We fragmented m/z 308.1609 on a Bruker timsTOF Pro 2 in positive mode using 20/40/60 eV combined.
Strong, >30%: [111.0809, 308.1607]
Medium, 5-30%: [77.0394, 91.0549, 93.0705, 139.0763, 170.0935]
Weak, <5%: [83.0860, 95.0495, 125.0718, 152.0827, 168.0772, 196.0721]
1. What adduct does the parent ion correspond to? [M+H]+
2. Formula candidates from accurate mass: C15H21N3O4 (+1.4 ppm), C8H18F5N7 (-2.5 ppm), C13H26NO5P (-4.0 ppm); 21 CHNOPSFCl formulas within 10 ppm
3. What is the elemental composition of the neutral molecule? C15H21N3O4
4. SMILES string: [nH]1nc(C2CCN(C(=O)C3(C)CC4CCC3O4)CC2)oc1=O
